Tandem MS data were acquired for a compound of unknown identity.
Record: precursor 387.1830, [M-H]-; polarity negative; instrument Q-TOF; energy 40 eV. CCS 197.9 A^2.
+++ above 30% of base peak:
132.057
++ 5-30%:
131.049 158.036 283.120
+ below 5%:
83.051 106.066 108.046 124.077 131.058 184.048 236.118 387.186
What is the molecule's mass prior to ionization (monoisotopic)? 388.1899
Precursor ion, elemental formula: C23H23N4O2-
Major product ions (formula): 283.120 C15H15N4O2-; 236.118 C15H14N3-; 158.036 C8H4N3O-; 132.057 C7H6N3-
m/z 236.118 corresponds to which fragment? C15H14N3-
Going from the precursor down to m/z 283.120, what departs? C8H8
Chemical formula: C23H24N4O2
Calculate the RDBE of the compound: 14
Identify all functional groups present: amide, benzene ring, imidazole
SMILES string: c1ccc(Cn2c(NC(=O)CCc3c(C)noc3C)nc3ccccc32)c(C)c1
